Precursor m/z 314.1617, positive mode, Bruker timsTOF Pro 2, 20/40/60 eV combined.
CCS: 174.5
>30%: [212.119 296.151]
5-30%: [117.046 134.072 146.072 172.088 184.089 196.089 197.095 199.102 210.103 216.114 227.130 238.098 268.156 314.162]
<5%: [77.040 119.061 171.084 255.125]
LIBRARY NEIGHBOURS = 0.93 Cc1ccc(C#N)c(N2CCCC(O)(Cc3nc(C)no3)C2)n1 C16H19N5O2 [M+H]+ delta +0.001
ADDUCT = [M+H]+
FORMULA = C16H19N5O2
FRAGMENTS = 296.151 C16H18N5O+; 212.119 C13H14N3+; 146.072 C8H8N3+
NEUTRAL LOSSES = H2O (water) to 296.151
SMILES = Cc1noc(CC2(O)CCCN(c3nccc(C)c3C#N)C2)n1
NAME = 2-{3-hydroxy-3-[(3-methyl-1,2,4-oxadiazol-5-yl)methyl]piperidin-1-yl}-4-methylpyridine-3-carbonitrile
